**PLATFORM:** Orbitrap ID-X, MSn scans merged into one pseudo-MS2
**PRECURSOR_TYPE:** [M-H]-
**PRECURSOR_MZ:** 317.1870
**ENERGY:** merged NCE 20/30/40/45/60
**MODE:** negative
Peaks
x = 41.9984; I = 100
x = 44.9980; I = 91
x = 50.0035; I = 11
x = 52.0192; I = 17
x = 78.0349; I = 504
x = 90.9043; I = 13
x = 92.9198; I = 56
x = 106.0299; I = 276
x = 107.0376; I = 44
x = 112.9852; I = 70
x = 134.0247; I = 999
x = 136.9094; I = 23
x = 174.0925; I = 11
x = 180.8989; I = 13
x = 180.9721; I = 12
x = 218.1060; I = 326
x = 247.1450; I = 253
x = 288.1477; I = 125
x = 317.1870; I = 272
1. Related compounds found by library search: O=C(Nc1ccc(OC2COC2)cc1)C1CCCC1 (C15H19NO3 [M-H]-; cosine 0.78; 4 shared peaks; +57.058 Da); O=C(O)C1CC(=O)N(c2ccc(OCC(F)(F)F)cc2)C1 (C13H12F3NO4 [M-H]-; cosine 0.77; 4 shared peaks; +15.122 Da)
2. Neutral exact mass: 318.1943
3. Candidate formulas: C18H26N2O3 (-0.2 ppm), C12H27N6O2P (+3.0 ppm), C13H26F4N2O2 (+3.9 ppm); 9 CHNOPSFCl formulas within 5 ppm
4. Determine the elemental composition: C18H26N2O3
5. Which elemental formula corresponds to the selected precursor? C18H25N2O3-
6. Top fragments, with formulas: 247.1450 C14H19N2O2-, 218.1060 C12H14N2O2-, 134.0247 C7H4NO2-, 106.0299 C6H4NO-, 78.0349 C5H4N-
7. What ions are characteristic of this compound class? 41.9984 = cyanate
8. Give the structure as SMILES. CCCC(=O)N1CCC(C(=O)Nc2ccc(OCC)cc2)CC1
